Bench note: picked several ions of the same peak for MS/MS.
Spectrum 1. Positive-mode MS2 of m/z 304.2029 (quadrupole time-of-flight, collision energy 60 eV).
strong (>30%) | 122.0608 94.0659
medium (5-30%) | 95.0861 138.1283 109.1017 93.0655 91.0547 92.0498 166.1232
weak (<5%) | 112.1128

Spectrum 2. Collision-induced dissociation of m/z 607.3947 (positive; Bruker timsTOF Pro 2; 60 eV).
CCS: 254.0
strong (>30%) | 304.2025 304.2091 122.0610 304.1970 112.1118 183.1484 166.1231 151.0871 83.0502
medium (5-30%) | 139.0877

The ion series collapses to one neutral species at 303.1956 from 304.2029 as [M+H]+; 303.1937 from 607.3947 as [2M+H]+.
- Which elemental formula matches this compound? C17H25N3O2
- Main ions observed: from the [2M+H]+ precursor, 304.2025 C17H26N3O2+; 183.1484 C10H19N2O+; 166.1231 C10H16NO+; 122.0610 C7H8NO+; 112.1118 C7H14N+
- Any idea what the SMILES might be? Cc1c[nH]c(=O)c(CNC(=O)C2CNCC23CCCCC3)c1
